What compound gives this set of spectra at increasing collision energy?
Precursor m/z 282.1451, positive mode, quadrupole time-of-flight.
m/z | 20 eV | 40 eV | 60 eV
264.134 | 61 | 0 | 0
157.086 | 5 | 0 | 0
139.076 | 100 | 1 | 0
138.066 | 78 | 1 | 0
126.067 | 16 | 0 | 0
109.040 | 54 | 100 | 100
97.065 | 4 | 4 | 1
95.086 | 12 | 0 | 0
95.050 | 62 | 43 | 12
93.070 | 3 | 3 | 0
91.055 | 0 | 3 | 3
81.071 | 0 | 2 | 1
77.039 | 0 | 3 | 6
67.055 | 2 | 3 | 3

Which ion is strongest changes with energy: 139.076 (C8H11O2+) at the low end, 109.040 (C5H5N2O+) at the high end.
ADDUCT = [M+H]+
FRAGMENTS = 264.134 C13H18N3O3+, 139.076 C8H11O2+, 138.066 C6H8N3O+, 126.067 C5H8N3O+, 109.040 C5H5N2O+, 95.086 C7H11+, 95.050 C6H7O+
FORMULA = C13H19N3O4
SMILES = n1c(C(=O)NCC(C(=O)O)C2CCOCC2)ccn1C
